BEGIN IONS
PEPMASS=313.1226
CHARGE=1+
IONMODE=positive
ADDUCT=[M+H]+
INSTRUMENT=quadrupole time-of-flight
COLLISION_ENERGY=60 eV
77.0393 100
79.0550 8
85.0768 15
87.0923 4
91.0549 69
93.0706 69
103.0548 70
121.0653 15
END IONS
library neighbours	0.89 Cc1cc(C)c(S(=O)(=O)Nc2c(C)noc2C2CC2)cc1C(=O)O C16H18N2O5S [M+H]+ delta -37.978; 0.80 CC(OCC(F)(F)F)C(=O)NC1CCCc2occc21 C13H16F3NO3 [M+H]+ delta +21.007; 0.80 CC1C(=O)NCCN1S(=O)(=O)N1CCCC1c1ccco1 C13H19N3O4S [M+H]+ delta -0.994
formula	C14H20N2O4S
fragments	103.0548 C8H7+; 93.0706 C7H9+; 77.0393 C6H5+
diagnostic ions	91.0549 = benzyl/tropylium, 77.0393 = phenyl
rdbe	6
smiles	Cc1ccccc1C(C(=O)O)N1CCN(S(C)(=O)=O)CC1
